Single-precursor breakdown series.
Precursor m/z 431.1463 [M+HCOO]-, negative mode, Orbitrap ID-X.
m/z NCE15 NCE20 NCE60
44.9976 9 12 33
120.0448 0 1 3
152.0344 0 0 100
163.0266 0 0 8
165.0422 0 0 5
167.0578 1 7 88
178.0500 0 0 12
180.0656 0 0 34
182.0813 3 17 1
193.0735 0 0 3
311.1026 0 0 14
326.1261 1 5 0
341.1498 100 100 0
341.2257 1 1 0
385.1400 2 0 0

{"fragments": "341.1498 C19H21N2O4-; 311.1026 C17H15N2O4-; 180.0656 C9H10NO3-; 178.0500 C9H8NO3-; 167.0578 C8H9NO3-; 44.9976 CHO2-", "formula": "C20H22N2O6", "smiles": "COc1cc(N2CC(CNC(=O)c3ccccc3)OC2=O)cc(OC)c1OC"}
